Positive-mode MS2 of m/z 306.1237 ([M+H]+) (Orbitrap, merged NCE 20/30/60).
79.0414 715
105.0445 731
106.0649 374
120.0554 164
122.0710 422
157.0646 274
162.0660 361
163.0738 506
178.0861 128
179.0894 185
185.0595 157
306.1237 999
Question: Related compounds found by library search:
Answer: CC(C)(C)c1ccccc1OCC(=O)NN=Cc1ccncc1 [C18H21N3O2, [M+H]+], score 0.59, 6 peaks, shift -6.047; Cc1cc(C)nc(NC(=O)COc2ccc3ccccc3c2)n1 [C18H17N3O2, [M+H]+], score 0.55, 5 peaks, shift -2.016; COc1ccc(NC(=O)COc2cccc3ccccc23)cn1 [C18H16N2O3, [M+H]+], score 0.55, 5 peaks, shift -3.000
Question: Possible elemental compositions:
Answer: C18H15N3O2 (0.0 ppm), C8H13F2N9O2 (+1.3 ppm), C7H18ClF2N7O2 (-4.7 ppm); 19 CHNOPSFCl formulas within 5 ppm
Question: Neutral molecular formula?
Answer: C18H15N3O2
Question: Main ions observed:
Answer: 185.0595 C12H9O2+; 163.0738 C8H9N3O+; 162.0660 C8H8N3O+; 157.0646 C11H9O+; 122.0710 C6H8N3+; 120.0554 C6H6N3+; 105.0445 C6H5N2+; 79.0414 C5H5N+
Question: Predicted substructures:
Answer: amide; benzene ring; pyridine
Question: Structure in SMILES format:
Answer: O=C(COc1cccc2ccccc12)NN=Cc1cccnc1
Question: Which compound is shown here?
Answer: 2-(1-Naphthyloxy)-N'-(3-pyridylmethylene)acethydrazide
